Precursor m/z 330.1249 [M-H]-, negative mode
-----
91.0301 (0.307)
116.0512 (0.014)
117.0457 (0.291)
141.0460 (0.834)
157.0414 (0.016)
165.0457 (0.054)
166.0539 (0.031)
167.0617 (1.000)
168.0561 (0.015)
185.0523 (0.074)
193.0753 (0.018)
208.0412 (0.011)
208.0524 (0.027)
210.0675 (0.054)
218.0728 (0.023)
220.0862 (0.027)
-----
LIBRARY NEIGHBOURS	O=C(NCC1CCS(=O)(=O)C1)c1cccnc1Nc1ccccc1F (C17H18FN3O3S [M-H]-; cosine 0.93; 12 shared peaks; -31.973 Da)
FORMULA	C17H18FN3O3
FRAGMENTS	185.0523 C11H6FN2-; 167.0617 C11H7N2-; 141.0460 C9H5N2-; 117.0457 C7H5N2-; 91.0301 C5H3N2-
SMILES	O=C(NCC1COCCO1)c1cccnc1Nc1ccccc1F
INSTRUMENT	Bruker timsTOF Pro 2
COLLISION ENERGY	60 eV
CCS	178.5
